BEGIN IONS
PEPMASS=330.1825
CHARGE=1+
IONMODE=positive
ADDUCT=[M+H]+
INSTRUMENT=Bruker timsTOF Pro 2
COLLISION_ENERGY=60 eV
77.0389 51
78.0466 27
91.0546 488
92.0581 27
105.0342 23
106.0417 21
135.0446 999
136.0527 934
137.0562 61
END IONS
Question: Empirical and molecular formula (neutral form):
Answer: C18H23N3O3
Question: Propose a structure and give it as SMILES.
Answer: c1(OC)cccc(Cn2nccc2NC(=O)C2CCCC2)c1OC
